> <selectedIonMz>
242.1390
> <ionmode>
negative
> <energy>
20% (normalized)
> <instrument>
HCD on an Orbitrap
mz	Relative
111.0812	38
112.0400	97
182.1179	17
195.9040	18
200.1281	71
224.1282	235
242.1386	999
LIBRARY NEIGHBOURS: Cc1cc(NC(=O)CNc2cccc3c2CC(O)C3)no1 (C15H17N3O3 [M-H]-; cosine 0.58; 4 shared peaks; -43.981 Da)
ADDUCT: [M-H]-
FORMULA: C12H21NO4
FRAGMENTS: 224.1282 C12H18NO3-, 200.1281 C10H18NO3-, 112.0400 C5H6NO2-, 111.0812 C7H11O-
NEUTRAL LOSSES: H2O (water) to 224.1282, C2H2O (ketene) to 200.1281
CLASS: Lipids and lipid-like molecules > Fatty Acyls > Fatty acids and conjugates
SMILES: CC(=O)NC(C)C(=O)CCCCC(C)C(=O)O
